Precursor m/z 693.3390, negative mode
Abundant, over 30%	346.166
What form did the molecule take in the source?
[2M-H]-
So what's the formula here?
C19H25NO5
Main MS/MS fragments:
346.166 C19H24NO5-
What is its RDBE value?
8
MS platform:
Bruker timsTOF Pro 2
CE:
20 eV
Collision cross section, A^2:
258.4
